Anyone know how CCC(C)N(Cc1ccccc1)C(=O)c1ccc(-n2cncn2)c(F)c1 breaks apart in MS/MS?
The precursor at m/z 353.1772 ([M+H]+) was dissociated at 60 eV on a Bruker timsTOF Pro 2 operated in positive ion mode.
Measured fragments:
small (<5%) at m/z 206.073 / 295.099 [C16H12FN4O+].
medium (5-30%) at m/z 117.046 / 136.044 / 145.040 / 189.058 [C9H6FN4+] / 207.069 [C9H8FN4O+] / 233.084 [C11H10FN4O+] / 247.099 [C12H12FN4O+] / 297.115 [C16H14FN4O+].
large (>30%) at m/z 91.055 / 163.055.
Collision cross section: 193.8
